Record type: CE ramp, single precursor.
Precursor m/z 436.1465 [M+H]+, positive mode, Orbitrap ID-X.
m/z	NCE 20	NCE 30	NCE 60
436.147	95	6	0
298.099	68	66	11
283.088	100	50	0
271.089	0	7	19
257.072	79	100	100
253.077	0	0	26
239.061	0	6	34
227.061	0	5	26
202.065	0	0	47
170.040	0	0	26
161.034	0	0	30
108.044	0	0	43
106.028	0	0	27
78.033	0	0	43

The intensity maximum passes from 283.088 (C16H12FN2O2+) at low energy to 257.072 (C14H10FN2O2+) at high energy.
Fragments: 298.099 C16H13FN3O2+, 283.088 C16H12FN2O2+, 257.072 C14H10FN2O2+, 239.061 C14H8FN2O+, 227.061 C13H8FN2O+, 170.040 C11H5FN+, 161.034 C8H5N2O2+, 78.033 C5H4N+
Formula: C24H19F2N3O3
Smiles: n1oc2nc(-c3ccc(F)cc3)cc(C(=O)N3CCOC(c4cccc(F)c4)C3)c2c1C
